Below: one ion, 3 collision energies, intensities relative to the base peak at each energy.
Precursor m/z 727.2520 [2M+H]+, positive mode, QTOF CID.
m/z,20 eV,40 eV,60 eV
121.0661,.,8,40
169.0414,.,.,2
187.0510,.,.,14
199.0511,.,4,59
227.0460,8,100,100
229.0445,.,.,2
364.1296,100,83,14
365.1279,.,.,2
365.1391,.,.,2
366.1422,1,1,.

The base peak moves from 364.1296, C20H18N3O4+, at the lowest energy to 227.0460, C12H7N2O3+, at the highest.
Top-ranked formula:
C20H17N3O4
Any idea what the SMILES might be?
COc1cccc(CNC(=O)Cn2cnc3c(oc4ccccc43)c2=O)c1
